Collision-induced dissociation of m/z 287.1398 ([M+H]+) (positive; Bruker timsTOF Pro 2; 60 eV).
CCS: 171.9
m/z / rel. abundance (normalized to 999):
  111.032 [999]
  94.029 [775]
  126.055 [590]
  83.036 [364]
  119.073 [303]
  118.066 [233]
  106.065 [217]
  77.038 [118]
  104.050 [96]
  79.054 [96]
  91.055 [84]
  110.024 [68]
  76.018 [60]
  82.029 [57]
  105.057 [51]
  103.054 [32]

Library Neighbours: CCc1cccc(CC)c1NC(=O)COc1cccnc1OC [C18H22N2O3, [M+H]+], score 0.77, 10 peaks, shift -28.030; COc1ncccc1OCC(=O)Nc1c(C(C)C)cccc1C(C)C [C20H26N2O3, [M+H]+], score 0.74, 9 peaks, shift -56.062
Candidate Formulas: C11H21F3N2OS (-0.5 ppm), C16H18N2O3 (+2.7 ppm), C16H18F4 (-6.8 ppm); 31 CHNOPSFCl formulas within 10 ppm
Formula: C16H18N2O3
Smiles: CCc1ccccc1NC(=O)COc1ccc(OC)nc1
